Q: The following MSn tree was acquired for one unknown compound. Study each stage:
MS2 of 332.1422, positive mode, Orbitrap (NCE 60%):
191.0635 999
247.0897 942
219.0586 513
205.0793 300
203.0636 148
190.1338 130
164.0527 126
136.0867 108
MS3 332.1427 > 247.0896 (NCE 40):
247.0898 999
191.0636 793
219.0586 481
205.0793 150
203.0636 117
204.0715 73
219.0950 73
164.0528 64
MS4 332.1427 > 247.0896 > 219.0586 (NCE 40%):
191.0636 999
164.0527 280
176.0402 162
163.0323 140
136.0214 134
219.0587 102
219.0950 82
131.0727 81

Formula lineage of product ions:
C17H22N3O2S+ -(C4H7NO)-> C13H15N2OS+ -(C2H4)-> C11H11N2OS+
1. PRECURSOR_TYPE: [M+H]+
2. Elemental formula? C17H21N3O2S
3. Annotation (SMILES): CCc1cccc2sc(N3CCOC(C(=O)NC4CC4)C3)nc12
4. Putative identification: N-cyclopropyl-4-(4-ethyl-1,3-benzothiazol-2-yl)morpholine-2-carboxamide
